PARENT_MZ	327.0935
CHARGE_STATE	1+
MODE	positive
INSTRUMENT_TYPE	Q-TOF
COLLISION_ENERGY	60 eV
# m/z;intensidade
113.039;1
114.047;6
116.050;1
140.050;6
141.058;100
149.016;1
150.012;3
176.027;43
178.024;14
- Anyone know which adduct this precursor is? [M+H]+
- Neutral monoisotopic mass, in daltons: 326.0856
- What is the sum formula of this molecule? C15H19ClN2O2S
- What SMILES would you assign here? CC(C)S(=O)(=O)CCNCc1ccc(Cl)c2cccnc12
